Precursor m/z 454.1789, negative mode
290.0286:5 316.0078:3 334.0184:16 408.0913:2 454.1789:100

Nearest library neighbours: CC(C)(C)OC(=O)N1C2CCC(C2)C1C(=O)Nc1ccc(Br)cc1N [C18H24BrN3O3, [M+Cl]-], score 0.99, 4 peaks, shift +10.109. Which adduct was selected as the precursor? [M-H]-. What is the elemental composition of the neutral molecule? C24H29N3O4S. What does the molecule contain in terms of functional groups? amide; methoxy; aniline nitrogen; sulfonamide; benzene ring. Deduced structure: COc1ccc(C2CC(c3cccc(NS(C)(=O)=O)c3)=NN2C(=O)C2CCCCC2)cc1. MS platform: Orbitrap ID-X. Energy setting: 20% (normalized).
